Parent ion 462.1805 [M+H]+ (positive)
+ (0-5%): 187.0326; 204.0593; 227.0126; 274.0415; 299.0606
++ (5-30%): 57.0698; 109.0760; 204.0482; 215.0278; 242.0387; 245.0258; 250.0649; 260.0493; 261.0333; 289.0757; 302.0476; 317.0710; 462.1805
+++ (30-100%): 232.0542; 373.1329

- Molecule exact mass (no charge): 461.1733
- Formulas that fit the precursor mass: C21H27N5O5S (-0.1 ppm), C25H27F3NO2P (+0.2 ppm), C18H26ClF2N7O3 (-4.7 ppm), C19H38ClFNO2PS2 (-4.7 ppm), C19H29F5NO4P (-4.8 ppm); 106 CHNOPSFCl formulas within 5 ppm
- Neutral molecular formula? C21H27N5O5S
- Precursor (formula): C21H28N5O5S+
- Annotated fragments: 373.1329 C18H21N4O3S+, 317.0710 C14H13N4O3S+, 232.0542 C11H10N3OS+, 109.0760 C6H9N2+, 57.0698 C4H9+
- Diagnostic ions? 57.0698 = butyl cation
- Resolved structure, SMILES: Cc1n[nH]c(C)c1Cc1sc2c(c1C(=O)N1CC(O)CO1)c(=O)n(C)c(=O)n2CC(C)C
- Molecule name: AR-C155858
- Instrument: Orbitrap ID-X, MSn scans merged into one pseudo-MS2
- Collision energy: merged NCE 15/20/40/60
